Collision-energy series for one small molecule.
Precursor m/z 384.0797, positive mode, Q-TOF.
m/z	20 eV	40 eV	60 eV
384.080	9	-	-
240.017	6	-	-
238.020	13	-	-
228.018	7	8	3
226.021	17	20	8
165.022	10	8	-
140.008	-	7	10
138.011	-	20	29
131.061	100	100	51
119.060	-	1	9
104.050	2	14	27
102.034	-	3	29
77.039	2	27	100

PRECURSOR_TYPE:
[M+H]+
Which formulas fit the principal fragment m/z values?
238.020 C10H9ClN3S+, 226.021 C9H9ClN3S+, 77.039 C6H5+
Molecular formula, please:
C17H14ClN7S
SMILES:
Cn1c(SCc2nnnn2-c2ccccc2)nnc1-c1ccccc1Cl
